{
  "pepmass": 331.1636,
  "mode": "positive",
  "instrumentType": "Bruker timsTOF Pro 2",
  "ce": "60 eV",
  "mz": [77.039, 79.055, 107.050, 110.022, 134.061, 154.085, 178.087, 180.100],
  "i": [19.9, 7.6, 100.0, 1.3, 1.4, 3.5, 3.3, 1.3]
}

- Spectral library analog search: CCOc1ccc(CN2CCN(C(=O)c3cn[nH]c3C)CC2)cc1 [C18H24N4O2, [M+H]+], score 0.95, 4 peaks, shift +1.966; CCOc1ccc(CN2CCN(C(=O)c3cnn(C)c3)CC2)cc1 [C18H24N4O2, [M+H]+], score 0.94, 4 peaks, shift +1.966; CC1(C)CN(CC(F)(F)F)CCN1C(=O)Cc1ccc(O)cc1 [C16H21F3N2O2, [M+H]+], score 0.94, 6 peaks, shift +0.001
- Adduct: [M+H]+
- What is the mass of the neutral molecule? 330.1555
- Formula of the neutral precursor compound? C16H21F3N2O2
- Structural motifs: amide; phenol; tertiary amine; benzene ring; piperazine; trifluoromethyl
- Putative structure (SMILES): FC(F)(F)CN1CCN(C(=O)Cc2cccc(O)c2)C(C)(C)C1
